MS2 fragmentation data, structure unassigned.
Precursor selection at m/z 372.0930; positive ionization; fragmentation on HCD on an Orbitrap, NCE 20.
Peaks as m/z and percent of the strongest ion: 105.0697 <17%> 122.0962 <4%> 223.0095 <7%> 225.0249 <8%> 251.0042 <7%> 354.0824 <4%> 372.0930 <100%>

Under [M+H]+, neutral M equals 372.0930 - 1.0073 = 371.0857 Da.
65 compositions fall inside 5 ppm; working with C19H18ClN3OS (-0.5 ppm; RDBE 12).
Subformula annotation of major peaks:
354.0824 C19H17ClN3S+, loss of water (H2O)
251.0042 C11H8ClN2OS+, loss of C8H11N
225.0249 C10H10ClN2S+, loss of C9H9NO
223.0095 C10H8ClN2S+, loss of C9H11NO
105.0697 C8H9+, loss of C11H10ClN3OS
Record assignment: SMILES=O=C(Cc1csc(Nc2cccc(Cl)c2)n1)NCCc1ccccc1; formula=C19H18ClN3OS
